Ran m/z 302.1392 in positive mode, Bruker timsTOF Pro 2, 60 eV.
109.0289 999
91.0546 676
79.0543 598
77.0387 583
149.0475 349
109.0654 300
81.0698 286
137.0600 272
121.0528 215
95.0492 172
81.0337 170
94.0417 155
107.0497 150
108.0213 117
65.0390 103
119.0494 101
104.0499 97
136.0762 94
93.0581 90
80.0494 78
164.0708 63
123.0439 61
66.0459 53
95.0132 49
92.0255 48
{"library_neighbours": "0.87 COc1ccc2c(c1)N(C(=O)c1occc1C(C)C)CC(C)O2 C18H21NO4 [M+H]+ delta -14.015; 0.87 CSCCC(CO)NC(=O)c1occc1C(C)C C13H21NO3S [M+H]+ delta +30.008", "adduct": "[M+H]+", "formula": "C17H19NO4", "fragments": "149.0475 C8H7NO2+; 137.0600 C8H9O2+; 109.0654 C7H9O+; 109.0289 C6H5O2+; 91.0546 C7H7+; 81.0698 C6H9+; 79.0543 C6H7+; 77.0387 C6H5+", "smiles": "COc1ccc2c(c1)N(C(=O)c1occc1C(C)C)CCO2"}
